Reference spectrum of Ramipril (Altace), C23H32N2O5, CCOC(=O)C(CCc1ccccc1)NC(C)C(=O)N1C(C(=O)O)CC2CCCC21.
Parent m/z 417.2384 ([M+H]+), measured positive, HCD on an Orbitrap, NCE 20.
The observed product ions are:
abundant, > 30 %: 234.149 [C14H20NO2+]
less abundant, 5–30 %: 343.201 [C20H27N2O3+], 417.238 [C23H33N2O5+]
low abundance, ≤ 5 %: 156.102 [C8H14NO2+]
